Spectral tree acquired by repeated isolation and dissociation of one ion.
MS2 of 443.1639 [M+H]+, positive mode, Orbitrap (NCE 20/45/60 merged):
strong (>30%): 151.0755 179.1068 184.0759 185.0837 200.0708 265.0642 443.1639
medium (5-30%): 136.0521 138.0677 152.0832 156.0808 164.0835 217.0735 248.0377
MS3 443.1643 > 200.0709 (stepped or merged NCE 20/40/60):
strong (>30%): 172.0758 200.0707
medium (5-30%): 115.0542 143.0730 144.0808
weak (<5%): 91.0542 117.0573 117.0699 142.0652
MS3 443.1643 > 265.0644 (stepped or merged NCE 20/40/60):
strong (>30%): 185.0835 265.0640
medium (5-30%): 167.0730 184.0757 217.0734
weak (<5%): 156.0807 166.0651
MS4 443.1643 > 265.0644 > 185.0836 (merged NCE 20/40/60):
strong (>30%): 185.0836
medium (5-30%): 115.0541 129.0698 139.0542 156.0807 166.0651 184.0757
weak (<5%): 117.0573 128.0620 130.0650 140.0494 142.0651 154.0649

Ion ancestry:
C23H27N2O5S+ -(C11H14O2)-> C12H13N2O3S+ -(H2NO2S)-> C12H11NO+
formula: C23H26N2O5S
smiles: COc1ccc(CC(C)NS(=O)(=O)c2cc3c4c(c2)c(C)cc(=O)n4CC3)cc1OC
